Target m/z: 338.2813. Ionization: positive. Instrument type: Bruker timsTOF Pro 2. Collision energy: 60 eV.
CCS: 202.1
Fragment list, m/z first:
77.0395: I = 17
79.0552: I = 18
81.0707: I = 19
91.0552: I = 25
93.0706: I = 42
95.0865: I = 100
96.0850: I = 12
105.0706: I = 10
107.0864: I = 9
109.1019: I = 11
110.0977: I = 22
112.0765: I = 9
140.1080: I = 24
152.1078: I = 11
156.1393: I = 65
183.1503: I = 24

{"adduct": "[M+H]+", "formula": "C19H35N3O2", "smiles": "CN(C)CC1CCC(NC(=O)N2CCC3(CCOCC3)CC2)CC1"}
